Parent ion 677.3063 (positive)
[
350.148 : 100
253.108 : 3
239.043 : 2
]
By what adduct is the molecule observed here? [2M+Na]+
What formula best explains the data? C18H21N3O3
Major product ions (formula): 350.148 C18H21N3NaO3+
Assigned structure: Cc1nc(COc2ccccc2C(=O)N2CC3CCCC3C2)no1
Instrument: Bruker timsTOF Pro 2
Energy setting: 20/40/60 eV combined
CCS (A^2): 251.2
